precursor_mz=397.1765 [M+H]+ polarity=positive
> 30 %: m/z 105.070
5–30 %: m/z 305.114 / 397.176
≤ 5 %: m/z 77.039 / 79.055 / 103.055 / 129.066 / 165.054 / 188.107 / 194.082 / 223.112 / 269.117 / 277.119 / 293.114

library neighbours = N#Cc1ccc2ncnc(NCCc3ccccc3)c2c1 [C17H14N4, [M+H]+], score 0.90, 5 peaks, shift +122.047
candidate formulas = C28H22F2 (+0.7 ppm), C22H24N2O5 (+1.8 ppm), C19H31ClF2O2S (-2.3 ppm), C14H26ClF5N4O (-5.8 ppm), C12H25ClF4N6O2 (+7.2 ppm); 117 CHNOPSFCl formulas within 10 ppm
formula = C22H24N2O5
smiles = Cc1ccc(CN2C(=O)CCC2C(=O)NCc2cccc(OCC(=O)O)c2)cc1
instrument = Bruker timsTOF Pro 2
collision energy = 20 eV
ccs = 188.0
